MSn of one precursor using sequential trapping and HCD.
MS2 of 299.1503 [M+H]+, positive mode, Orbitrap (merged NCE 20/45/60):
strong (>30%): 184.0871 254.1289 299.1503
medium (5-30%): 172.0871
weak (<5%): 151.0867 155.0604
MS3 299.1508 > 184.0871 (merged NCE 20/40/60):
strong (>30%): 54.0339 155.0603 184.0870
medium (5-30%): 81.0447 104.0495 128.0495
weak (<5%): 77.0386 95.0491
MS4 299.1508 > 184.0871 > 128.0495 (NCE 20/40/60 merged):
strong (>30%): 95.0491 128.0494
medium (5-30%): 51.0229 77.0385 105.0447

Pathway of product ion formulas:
C16H19N4O2+ -(C5H9NO2)-> C11H10N3+ -(C2H4N2)-> C9H6N+
1. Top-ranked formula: C16H18N4O2
2. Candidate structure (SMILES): NC(=O)C1(O)CCN(c2ccnc(-c3ccccc3)n2)CC1
